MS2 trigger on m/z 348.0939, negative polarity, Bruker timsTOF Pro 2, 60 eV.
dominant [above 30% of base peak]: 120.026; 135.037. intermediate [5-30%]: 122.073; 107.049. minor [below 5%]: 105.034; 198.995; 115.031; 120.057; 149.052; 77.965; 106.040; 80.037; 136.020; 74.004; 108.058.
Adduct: [M-H]-
Neutral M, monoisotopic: 349.1009
Composition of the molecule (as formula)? C15H16FN5O2S
Deduce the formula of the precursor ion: C15H15FN5O2S-
What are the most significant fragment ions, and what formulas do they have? 120.026 C7H3FN-
Assigned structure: CN1CCN(S(=O)(=O)c2ccc(F)cc2C#N)CC1c1ncc[nH]1
